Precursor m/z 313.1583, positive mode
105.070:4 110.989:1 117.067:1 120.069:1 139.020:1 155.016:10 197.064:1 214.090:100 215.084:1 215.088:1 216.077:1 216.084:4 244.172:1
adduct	[M+H]+
formula	C15H24N2O3S
smiles	c1cc(S(=O)(=O)CC(C)NC(=O)NC(C)(C)C)ccc1C
instrument	Bruker timsTOF Pro 2
collision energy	20 eV
ccs	257.7
